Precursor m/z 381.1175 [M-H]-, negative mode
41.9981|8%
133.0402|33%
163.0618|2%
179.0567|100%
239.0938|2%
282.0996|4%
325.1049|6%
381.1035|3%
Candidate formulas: C15H14N10O3 (-0.7 ppm), C19H21ClF2N2O2 (-3.1 ppm), C17H20ClF5N2 (+3.3 ppm); 72 CHNOPSFCl formulas within 5 ppm. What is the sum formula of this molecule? C15H14N10O3. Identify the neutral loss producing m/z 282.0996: CHN5O. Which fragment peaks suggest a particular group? 41.9981 = cyanate. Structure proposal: Cn1ccnc1C1(CNC(=O)c2ccc(-c3nn[nH]n3)cn2)NC(=O)NC1=O. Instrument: Orbitrap ID-X. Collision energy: 30% (normalized).
